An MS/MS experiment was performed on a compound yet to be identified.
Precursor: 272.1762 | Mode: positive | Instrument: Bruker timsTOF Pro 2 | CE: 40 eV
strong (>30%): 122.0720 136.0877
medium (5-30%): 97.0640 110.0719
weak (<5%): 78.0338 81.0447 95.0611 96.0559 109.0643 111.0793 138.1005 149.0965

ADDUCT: [M+H]+
FORMULA: C16H21N3O
SMILES: Cc1ccc(C)c(OCc2nnc(C)n2C2CC2)c1C
NAME: 4-cyclopropyl-3-methyl-5-[(2,3,6-trimethylphenoxy)methyl]-4H-1,2,4-triazole
